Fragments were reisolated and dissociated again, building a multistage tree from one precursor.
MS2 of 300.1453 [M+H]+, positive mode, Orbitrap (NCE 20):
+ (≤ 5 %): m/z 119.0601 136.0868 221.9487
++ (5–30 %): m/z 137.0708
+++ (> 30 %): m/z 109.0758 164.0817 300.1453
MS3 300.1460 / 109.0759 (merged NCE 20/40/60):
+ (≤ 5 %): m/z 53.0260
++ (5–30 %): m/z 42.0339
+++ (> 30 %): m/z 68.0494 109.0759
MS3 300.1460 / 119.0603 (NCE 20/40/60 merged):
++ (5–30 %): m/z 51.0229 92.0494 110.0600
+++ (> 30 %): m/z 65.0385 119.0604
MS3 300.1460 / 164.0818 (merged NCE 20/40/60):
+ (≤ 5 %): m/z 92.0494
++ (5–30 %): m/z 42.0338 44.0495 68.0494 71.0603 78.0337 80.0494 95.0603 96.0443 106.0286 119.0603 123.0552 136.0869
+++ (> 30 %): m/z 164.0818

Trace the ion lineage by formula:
C15H18N5O2+, minus C9H9N3O2 gives C6H9N2+
C15H18N5O2+, minus C8H11N3O2 gives C7H7N2+
C15H18N5O2+, minus C7H8N2O gives C8H10N3O+
Formula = C15H17N5O2
Smiles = Cc1nn(C)cc1CC(=O)Nc1cn(C)nc1-c1ccco1
Name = 2-(1,3-dimethyl-1H-pyrazol-4-yl)-N-[3-(furan-2-yl)-1-methyl-1H-pyrazol-4-yl]acetamide
